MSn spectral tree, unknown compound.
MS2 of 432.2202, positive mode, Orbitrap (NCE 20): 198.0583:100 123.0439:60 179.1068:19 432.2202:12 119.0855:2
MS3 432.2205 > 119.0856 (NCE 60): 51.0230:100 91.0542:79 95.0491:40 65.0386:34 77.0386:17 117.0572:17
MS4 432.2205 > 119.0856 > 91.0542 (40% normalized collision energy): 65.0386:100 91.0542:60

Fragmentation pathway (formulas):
C24H34NO4S+ -(C15H23NO4S)-> C9H11+ -(C2H4)-> C7H7+
Question: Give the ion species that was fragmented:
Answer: [M+H]+
Question: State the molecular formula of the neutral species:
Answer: C24H33NO4S
Question: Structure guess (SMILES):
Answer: CC(C)(C)Oc1cc(CCC(C)(C)N2Cc3ccc(S(C)(=O)=O)cc3C2)ccc1O
